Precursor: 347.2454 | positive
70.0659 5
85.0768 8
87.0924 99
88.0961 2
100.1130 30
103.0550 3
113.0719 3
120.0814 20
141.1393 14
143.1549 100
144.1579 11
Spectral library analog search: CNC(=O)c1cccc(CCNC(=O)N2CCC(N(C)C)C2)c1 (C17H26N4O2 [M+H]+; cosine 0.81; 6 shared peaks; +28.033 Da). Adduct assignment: [M+H]+. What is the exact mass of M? 346.2369. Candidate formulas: C17H35N2O3P (-1.2 ppm), C12H30N10S (+1.6 ppm), C19H30N4O2 (+3.6 ppm), C18H34O6 (+7.5 ppm), C24H30N2 (-8.0 ppm); 15 CHNOPSFCl formulas within 10 ppm. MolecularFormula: C19H30N4O2. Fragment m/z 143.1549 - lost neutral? C11H12N2O2. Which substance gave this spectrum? N-[2-(4-acetamidophenyl)ethyl]-4-(2-methylpropyl)piperazine-1-carboxamide. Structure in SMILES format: c1(NC(C)=O)ccc(CCNC(=O)N2CCN(CC(C)C)CC2)cc1. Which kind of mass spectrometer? Bruker timsTOF Pro 2. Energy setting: 60 eV. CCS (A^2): 177.8.
